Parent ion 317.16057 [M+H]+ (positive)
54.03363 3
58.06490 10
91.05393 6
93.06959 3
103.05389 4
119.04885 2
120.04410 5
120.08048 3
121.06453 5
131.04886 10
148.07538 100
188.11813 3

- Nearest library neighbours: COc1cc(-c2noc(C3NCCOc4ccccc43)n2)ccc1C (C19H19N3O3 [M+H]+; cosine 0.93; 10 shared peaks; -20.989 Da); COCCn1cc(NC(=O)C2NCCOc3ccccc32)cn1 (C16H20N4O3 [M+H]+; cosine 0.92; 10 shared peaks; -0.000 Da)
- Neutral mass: 316.1535
- Formula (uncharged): C16H20N4O3
- Any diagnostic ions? 91.05393 = benzyl/tropylium
- What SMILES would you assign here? CC(=O)NC(C)(C)c1noc(C2NCCOc3ccccc32)n1
- Instrument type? Orbitrap ID-X
- CE: 60% (normalized)
